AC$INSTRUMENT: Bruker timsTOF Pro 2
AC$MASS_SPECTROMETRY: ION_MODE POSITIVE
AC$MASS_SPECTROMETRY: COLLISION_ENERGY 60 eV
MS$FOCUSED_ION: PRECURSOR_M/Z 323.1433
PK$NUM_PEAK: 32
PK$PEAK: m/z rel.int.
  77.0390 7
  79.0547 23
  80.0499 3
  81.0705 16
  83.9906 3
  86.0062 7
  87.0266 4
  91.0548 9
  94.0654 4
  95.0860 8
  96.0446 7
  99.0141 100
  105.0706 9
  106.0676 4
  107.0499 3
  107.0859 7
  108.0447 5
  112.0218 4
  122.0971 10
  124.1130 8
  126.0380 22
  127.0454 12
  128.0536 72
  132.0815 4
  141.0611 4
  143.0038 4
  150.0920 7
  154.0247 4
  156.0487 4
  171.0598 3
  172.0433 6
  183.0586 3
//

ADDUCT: [M+H]+
CANDIDATE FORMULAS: C10H21F3N2O6 (+2.6 ppm), C16H22N2O3S (+2.8 ppm), C12H22N2O8 (-4.9 ppm); 45 CHNOPSFCl formulas within 10 ppm
FORMULA: C16H22N2O3S
SMILES: CCCc1ncc(C(=O)N2C(C(=O)O)CC3CCCCC32)s1
